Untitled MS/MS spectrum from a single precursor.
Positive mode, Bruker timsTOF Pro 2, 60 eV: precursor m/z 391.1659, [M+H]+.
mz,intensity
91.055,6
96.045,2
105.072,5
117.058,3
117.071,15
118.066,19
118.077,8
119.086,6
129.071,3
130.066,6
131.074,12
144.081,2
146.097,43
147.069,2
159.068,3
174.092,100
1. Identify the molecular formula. C23H22N2O4
2. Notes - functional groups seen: amide; lactam; benzene ring; furan
3. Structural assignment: N1(C)C(=O)Cc2cc(C(C)NC(=O)c3occc3COc3ccccc3)ccc21
4. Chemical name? N-[1-(1-methyl-2-oxo-2,3-dihydro-1H-indol-5-yl)ethyl]-3-(phenoxymethyl)furan-2-carboxamide
